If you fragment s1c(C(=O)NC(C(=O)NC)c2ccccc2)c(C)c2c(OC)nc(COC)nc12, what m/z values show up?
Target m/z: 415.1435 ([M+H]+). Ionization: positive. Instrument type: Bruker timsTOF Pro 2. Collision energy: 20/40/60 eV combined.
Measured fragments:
mz,intensity,formula
149.018,36,C7H5N2S+
163.033,141,C8H7N2S+
177.012,247,C8H5N2OS+
191.028,47,C9H7N2OS+
192.036,83,C9H8N2OS+
193.044,264,C9H9N2OS+
220.031,999,
296.086,39,C16H14N3OS+
297.093,60,
324.081,112,C17H14N3O2S+
325.088,74,
326.096,66,C17H16N3O2S+
356.108,117,C18H18N3O3S+
383.118,379,C19H19N4O3S+
384.117,96,
415.145,731,C20H23N4O4S+
